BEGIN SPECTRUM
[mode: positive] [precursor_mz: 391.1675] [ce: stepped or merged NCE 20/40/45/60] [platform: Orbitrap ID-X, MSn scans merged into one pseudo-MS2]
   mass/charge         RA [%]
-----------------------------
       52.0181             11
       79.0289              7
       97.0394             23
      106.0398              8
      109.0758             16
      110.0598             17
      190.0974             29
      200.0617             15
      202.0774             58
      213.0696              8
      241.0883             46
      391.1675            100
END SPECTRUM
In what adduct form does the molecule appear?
[M+H]+
State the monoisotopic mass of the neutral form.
390.1604
Formula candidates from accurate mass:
C21H19FN6O (-0.5 ppm), C15H27ClN6O2S (-0.6 ppm), C14H25F3N2O7 (-3.0 ppm); 61 CHNOPSFCl formulas within 5 ppm
Candidate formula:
C21H19FN6O
Which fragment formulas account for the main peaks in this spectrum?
241.0883 C13H10FN4+, 109.0758 C6H9N2+, 97.0394 C4H5N2O+, 79.0289 C4H3N2+, 52.0181 C3H2N+
Functional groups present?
amide; benzene ring; pyridine; imidazole; aryl fluoride
Identify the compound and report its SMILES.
c1(F)ccc(-c2nc3cnccn3c2NCCC(=O)NCc2ccccn2)cc1
Chemical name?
3-{[2-(4-FLUOROPHENYL)IMIDAZO[1,2-A]PYRAZIN-3-YL]AMINO}-N-[(PYRIDIN-2-YL)METHYL]PROPANAMIDE
